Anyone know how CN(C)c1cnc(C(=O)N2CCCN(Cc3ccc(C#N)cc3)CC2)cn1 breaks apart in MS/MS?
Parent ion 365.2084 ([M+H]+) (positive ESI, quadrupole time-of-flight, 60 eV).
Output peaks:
mz 80.0372 intens 0.353
mz 95.0607 intens 1.000
mz 122.0718 intens 0.092
mz 150.0672 intens 0.095
Ion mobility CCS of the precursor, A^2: 186.3
